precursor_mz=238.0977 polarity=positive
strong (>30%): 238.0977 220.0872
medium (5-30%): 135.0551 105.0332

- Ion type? [M+H]+
- What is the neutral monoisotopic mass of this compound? 237.0902
- Formulas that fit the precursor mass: C14H11N3O (+0.9 ppm), C6H15N5O3S (+3.6 ppm), C11H12FN3O2 (-3.9 ppm); 4 CHNOPSFCl formulas within 5 ppm
- Formula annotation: C14H11N3O
- Interpreted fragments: 220.0872 C14H10N3+, 105.0332 C7H5O+
- Losses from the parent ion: H2O (water) to 220.0872
- Substructures: amide; benzene ring; pyridine
- Known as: OAC1
- Give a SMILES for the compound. O=C(Nc1cc2cc[nH]c2cn1)c1ccccc1
- MS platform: Orbitrap ID-X
- Energy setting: NCE 20%
